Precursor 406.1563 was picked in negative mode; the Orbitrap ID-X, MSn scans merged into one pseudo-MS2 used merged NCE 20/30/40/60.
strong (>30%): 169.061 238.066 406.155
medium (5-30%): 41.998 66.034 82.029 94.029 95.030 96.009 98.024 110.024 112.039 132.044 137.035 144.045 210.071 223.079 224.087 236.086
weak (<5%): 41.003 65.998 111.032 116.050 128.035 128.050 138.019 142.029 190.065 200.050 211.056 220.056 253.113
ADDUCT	[M-H]-
FORMULA	C23H22FN3O3
SMILES	COc1cc(CCC(=O)NCC(c2ccc(F)cc2)c2c[nH]c3ccccc23)on1
